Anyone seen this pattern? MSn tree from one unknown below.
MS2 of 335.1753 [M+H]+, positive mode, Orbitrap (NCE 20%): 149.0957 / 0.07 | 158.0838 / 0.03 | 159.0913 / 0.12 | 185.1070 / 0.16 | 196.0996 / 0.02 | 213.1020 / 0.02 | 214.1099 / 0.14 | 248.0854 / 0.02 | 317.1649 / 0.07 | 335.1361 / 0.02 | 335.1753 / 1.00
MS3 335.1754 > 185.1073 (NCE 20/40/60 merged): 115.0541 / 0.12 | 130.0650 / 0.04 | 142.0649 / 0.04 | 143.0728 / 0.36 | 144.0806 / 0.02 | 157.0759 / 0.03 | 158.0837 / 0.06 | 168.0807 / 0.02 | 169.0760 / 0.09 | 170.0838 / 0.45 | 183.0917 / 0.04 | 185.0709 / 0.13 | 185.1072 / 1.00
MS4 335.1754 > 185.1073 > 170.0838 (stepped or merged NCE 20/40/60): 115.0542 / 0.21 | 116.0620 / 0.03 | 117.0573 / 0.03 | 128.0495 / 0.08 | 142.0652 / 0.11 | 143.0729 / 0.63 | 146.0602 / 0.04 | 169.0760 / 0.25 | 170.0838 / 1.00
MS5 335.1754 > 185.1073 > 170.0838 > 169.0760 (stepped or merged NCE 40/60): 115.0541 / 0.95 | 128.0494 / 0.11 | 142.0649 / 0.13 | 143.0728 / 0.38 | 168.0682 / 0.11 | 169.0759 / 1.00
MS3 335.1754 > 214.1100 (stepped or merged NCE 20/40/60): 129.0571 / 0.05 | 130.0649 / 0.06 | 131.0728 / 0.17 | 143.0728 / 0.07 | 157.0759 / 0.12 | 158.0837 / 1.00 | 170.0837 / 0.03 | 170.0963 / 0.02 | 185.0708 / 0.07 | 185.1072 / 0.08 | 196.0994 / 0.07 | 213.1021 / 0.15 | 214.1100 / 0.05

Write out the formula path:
C21H23N2O2+ -(C9H10O2)-> C12H13N2+ -(CH3)-> C11H10N2+ -(H)-> C11H9N2+
C21H23N2O2+ -(C8H9O)-> C13H14N2O+
{"formula": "C21H22N2O2", "smiles": "Cc1ccc2cccc(NC(=O)C(C)Oc3ccc(C)c(C)c3)c2n1"}
